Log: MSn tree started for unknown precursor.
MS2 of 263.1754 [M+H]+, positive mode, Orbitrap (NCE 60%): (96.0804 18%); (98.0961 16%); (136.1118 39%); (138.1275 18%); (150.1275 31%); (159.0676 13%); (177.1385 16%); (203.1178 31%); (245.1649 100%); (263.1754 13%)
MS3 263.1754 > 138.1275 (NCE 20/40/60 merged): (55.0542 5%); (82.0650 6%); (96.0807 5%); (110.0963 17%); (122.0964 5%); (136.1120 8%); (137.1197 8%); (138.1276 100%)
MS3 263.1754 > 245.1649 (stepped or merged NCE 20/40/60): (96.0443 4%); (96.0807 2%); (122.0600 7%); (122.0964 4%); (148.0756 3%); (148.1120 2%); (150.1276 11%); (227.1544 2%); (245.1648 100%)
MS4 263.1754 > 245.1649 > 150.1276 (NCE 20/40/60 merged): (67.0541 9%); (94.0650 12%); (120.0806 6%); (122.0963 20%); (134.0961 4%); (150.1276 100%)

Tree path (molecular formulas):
C15H23N2O2+ -(C6H7NO2)-> C9H16N+
C15H23N2O2+ -(H2O)-> C15H21N2O+ -(C5H5NO)-> C10H16N+
Which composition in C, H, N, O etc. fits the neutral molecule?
C15H22N2O2
Putative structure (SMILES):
O=C1C=CCC2C3CCC[N+]4([O-])CCCC(CN12)C34
Name:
Oxysophocarpine
Has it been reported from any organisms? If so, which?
Sophora flavescens, Sophora tonkinensis and 5 more
